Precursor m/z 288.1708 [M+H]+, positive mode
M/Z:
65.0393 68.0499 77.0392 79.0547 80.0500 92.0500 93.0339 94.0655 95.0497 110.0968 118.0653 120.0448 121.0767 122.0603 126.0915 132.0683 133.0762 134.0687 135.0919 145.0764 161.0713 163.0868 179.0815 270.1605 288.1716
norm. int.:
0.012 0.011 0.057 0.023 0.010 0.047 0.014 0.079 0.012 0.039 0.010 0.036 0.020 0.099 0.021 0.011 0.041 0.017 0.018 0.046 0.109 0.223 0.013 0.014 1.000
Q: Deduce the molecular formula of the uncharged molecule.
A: C16H21N3O2
Q: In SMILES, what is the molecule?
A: Cc1ncc(C(=O)N2CCC(O)(C3CC3)C2)c(C2CC2)n1
Q: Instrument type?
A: Bruker timsTOF Pro 2
Q: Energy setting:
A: stepped 20/40/60 eV
Q: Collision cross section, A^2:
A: 174.3
